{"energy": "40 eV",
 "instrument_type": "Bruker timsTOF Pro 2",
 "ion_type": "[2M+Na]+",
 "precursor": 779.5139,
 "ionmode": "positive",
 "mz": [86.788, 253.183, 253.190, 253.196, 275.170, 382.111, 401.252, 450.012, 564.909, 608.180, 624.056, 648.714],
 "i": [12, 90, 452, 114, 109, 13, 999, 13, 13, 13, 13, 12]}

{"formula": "C20H34N4O3", "fragments": "401.252 C20H34N4NaO3+", "smiles": "CC(C)(C)c1nc(CN2CCCN(C(=O)C(O)C3CCCCC3)CC2)no1"}
